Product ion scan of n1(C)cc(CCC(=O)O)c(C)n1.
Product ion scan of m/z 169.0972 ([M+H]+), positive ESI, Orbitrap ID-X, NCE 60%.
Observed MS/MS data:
41.0385, int 2 = C3H5+ / 42.0338, int 20 / 56.0493, int 2 / 68.0493, int 67 / 69.0572, int 6 / 80.0494, int 2 = C5H6N+ / 82.0650, int 6 / 95.0236, int 7 / 109.0760, int 100 = C6H9N2+ / 113.0343, int 4
